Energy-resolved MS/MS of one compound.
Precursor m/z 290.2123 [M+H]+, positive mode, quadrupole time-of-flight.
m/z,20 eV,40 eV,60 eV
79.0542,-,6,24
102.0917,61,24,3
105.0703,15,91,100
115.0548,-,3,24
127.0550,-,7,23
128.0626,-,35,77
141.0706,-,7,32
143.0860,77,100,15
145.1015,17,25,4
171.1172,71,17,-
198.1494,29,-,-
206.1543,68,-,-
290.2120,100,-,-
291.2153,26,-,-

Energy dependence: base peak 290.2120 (C18H28NO2+) at low CE -> 105.0703 (C8H9+) at high CE.
FORMULA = C18H27NO2
SMILES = Cc1ccccc1C1(CNC(=O)CC(C)C)CCOCC1
